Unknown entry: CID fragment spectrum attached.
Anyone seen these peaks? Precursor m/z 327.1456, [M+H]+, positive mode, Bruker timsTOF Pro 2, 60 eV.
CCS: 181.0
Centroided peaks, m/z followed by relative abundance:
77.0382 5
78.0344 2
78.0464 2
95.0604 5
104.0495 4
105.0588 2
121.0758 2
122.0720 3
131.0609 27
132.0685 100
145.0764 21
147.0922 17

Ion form [M+H]+; neutral M computed as 327.1456 - 1.0073 = 326.1383.
Got 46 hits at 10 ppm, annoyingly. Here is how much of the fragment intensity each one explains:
C10H18N10OS -0.8 ppm, 100%
C17H18N4O3 +1.3 ppm, 100%
C15H20F2N4S +2.0 ppm, 100%
C15H15FN8 -6.3 ppm, 100%
NOTE: C17H18N4O3 and C15H15FN8 tie on coverage -> reporting C17H18N4O3 (+1.3 ppm, RDBE 11)
Interpreting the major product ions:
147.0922 C9H11N2+, loss of C8H8N2O3
145.0764 C9H9N2+, loss of C8H10N2O3
132.0685 C8H8N2+, loss of C9H11N2O3
131.0609 C8H7N2+, loss of C9H12N2O3
104.0495 C7H6N+, loss of C10H13N3O3
95.0604 C5H7N2+, loss of C12H12N2O3
77.0382 C6H5+, loss of C11H14N4O3; phenyl
What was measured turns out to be Cc1ccnc(C(NC(=O)Cc2ccc([N+](=O)[O-])cc2)C2CC2)n1, i.e. C17H18N4O3.
